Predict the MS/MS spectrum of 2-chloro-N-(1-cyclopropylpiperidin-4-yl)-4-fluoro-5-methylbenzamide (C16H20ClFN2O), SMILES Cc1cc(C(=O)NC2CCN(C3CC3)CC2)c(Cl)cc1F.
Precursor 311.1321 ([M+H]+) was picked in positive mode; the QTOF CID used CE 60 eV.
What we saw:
82.066;2|83.030;4|84.081;3|96.081;4|107.030;24|108.037;13|116.990;9|124.113;4|143.007;100|171.003;74
